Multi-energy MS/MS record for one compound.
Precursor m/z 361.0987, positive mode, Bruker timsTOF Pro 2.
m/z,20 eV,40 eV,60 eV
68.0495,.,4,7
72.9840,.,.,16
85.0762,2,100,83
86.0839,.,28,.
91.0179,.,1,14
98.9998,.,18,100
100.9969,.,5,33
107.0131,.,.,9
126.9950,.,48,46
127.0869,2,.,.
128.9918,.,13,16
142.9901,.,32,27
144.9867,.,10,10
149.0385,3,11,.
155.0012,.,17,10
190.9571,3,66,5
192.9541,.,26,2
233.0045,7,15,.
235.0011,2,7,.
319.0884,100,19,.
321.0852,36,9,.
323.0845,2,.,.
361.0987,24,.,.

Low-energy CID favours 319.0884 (C13H20ClN2O3S+), whereas high-energy CID favours 98.9998 (C5H4Cl+).
Q: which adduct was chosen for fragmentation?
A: [M+H]+
Q: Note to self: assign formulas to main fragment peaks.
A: 319.0884 C13H20ClN2O3S+; 190.9571 C6H4ClO3S+; 126.9950 C6H4ClO+; 98.9998 C5H4Cl+; 91.0179 C6H3O+; 86.0839 C4H10N2+; 85.0762 C4H9N2+
Q: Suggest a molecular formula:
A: C15H21ClN2O4S
Q: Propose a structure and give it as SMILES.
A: CCCOc1cc(S(=O)(=O)N2CCN(C(C)=O)CC2)ccc1Cl
